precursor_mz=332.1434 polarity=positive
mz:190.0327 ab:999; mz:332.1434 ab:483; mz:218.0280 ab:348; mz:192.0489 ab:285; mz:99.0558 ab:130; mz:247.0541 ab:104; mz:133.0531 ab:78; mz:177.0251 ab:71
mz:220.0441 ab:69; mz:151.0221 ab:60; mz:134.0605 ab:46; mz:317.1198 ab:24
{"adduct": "[M+H]+", "candidate_formulas": "C11H20F3N3O5 (+1.9 ppm), C17H21N3O2S (+2.0 ppm), C8H20F2N7O3P (+8.4 ppm); 53 CHNOPSFCl formulas within 10 ppm", "formula": "C17H21N3O2S", "fragments": "247.0541 C12H11N2O2S+, 218.0280 C11H8NO2S+, 192.0489 C10H10NOS+, 190.0327 C10H8NOS+, 99.0558 C4H7N2O+", "name": "1-[2-(4-methoxyphenyl)-1,3-thiazole-5-carbonyl]-2-methylpiperidin-4-amine", "smiles": "COc1ccc(-c2ncc(C(=O)N3CCC(N)CC3C)s2)cc1", "instrument": "Bruker timsTOF Pro 2", "collision_energy": "40 eV", "ccs": "183.8"}
